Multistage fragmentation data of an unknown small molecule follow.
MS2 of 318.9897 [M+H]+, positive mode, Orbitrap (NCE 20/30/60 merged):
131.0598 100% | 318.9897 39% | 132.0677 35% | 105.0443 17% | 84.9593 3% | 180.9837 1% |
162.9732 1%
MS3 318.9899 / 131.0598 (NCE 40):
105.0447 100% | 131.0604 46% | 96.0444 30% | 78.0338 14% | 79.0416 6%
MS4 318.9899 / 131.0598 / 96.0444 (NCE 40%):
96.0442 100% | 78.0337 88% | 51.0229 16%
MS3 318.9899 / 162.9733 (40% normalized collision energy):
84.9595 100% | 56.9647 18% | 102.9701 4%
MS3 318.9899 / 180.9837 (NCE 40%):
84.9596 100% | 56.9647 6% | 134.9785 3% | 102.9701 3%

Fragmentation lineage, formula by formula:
C14H12BrN2S+, minus C6H5BrS gives C8H7N2+
Best-fit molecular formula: C14H11BrN2S. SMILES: Brc1ccc(SCc2cn3ccccc3n2)cc1.
